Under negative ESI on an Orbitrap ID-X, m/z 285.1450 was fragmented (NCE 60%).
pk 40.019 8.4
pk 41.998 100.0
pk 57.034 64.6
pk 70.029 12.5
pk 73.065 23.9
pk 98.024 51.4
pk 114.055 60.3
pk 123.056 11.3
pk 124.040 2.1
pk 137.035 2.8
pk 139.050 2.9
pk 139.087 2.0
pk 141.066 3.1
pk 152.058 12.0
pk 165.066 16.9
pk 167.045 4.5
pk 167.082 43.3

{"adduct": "[M-H]-", "formula": "C13H22N2O5", "diagnostic_ions": "41.998 = cyanate", "groups": "carboxylic acid, amide, carbamate, pyrrolidine", "smiles": "CC(NC(=O)OC(C)(C)C)C(=O)N1CCCC1C(=O)O", "name": "Boc-ala-pro-oh"}
